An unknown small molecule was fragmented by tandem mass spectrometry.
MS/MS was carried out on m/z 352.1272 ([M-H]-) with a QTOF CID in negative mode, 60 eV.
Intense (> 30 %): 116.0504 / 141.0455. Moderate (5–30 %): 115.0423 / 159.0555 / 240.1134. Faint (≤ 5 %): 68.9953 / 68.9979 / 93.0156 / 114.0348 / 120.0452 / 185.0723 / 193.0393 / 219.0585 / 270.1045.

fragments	240.1134 C14H14N3O-, 159.0555 C9H7N2O-, 141.0455 C9H5N2-, 116.0504 C8H6N-, 115.0423 C8H5N-
formula	C17H18F3N3O2
rdbe	9
groups	amide, benzene ring, indole, piperidine, trifluoromethyl
smiles	CC(=O)N1CC(NC(=O)c2cccc3[nH]ccc23)CCC1C(F)(F)F
